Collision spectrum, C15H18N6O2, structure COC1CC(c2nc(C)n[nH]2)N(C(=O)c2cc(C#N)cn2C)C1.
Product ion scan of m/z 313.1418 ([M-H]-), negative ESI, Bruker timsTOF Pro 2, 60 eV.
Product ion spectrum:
strong (>30%): 91.0306 [C5H3N2-] 120.0567 [C6H6N3-] 103.0306 [C6H3N2-]
medium (5-30%): 105.0458 [C6H5N2-] 108.0593 132.0571 [C7H6N3-] 103.0277
weak (<5%): 92.0518 [C6H6N-] 106.0399 [C5H4N3-] 122.0710 [C6H8N3-]
CCS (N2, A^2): 174.5
